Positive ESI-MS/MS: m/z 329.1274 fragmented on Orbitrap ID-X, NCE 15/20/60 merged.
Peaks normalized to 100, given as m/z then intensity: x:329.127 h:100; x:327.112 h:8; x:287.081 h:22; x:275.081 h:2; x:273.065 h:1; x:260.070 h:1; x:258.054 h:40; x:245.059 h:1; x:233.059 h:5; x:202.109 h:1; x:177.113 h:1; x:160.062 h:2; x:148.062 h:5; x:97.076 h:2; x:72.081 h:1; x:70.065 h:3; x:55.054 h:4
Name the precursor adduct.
[M+H]+
Which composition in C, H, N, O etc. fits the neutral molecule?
C16H17ClN6
Assigned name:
N-(3-chlorophenyl)-1-methyl-6-(pyrrolidin-1-yl)-1H-pyrazolo[3,4-d]pyrimidin-4-amine
What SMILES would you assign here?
Cn1ncc2c(Nc3cccc(Cl)c3)nc(N3CCCC3)nc21
